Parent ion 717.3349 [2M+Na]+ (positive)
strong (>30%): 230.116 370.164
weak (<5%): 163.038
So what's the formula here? C19H25NO5
Main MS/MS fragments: 370.164 C19H25NNaO5+, 230.116 C12H17NNaO2+
Translate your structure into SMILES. COc1ccc(C2CCCN2C(=O)C2CCC(C(=O)O)C2)c(OC)c1
Which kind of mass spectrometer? Bruker timsTOF Pro 2
Collision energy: 60 eV
CCS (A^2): 264.7
